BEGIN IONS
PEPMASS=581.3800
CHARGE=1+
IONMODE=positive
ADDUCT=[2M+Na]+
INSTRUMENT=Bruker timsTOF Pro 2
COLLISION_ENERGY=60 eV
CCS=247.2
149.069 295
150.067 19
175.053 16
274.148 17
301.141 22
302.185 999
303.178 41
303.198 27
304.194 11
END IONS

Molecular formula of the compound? C15H25N3O2. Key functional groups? urea. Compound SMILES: CCc1cc(CNC(=O)NC(C)C2CCCCC2)on1.
